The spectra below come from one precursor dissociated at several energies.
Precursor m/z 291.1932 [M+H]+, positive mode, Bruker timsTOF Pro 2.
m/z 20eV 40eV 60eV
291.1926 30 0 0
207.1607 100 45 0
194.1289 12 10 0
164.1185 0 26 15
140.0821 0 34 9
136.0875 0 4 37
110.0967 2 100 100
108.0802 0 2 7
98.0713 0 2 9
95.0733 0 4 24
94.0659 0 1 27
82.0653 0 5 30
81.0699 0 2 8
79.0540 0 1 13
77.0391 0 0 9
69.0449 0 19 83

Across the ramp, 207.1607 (C11H19N4+) is the base peak at the low end and 110.0967 (C7H12N+) at the high end.
Q: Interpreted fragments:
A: 207.1607 C11H19N4+, 194.1289 C10H16N3O+, 164.1185 C9H14N3+, 140.0821 C6H10N3O+, 136.0875 C7H10N3+, 110.0967 C7H12N+, 95.0733 C6H9N+, 94.0659 C6H8N+
Q: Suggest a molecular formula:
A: C14H22N6O
Q: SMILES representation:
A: Cc1noc(CN2CCCC(Cn3nc(C)nc3C)C2)n1
